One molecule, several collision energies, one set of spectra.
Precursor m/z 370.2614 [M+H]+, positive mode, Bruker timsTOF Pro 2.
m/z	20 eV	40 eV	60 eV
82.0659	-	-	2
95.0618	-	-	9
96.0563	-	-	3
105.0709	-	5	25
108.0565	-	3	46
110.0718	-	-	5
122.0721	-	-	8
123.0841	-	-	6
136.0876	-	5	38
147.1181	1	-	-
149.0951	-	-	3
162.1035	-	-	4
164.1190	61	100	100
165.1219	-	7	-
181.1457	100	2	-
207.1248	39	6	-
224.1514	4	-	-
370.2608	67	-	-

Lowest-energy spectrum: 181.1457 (C9H17N4+) on top. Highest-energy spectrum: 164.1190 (C9H14N3+) on top.
{"formula": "C21H31N5O", "smiles": "Cc1ccccc1CC(C)(C)NC(=O)NC1CCCN(c2cnn(C)c2)C1"}
